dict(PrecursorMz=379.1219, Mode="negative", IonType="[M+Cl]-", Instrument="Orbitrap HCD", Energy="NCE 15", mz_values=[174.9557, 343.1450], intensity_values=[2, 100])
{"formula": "C22H20N2O2", "neutral_losses": "ClH (hydrogen chloride) to 343.1450", "groups": "amide; benzene ring", "smiles": "c1cccc(C(=O)Nc2ccccc2C(=O)Nc2c(C)cccc2C)c1"}
